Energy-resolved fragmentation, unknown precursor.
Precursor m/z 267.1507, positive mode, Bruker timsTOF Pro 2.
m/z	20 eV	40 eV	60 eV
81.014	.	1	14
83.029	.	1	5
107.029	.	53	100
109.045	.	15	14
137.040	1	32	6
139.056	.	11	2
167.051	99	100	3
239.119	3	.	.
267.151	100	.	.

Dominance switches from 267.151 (C14H20FN2O2+) to 107.029 (C7H4F+) across the collision energy range.
Selected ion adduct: [M+H]+. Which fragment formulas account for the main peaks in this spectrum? 167.051 C9H8FO2+; 139.056 C8H8FO+; 137.040 C8H6FO+; 109.045 C7H6F+; 107.029 C7H4F+. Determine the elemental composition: C14H19FN2O2. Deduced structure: COCc1cc(C(=O)N(C)C2CCNC2)ccc1F.
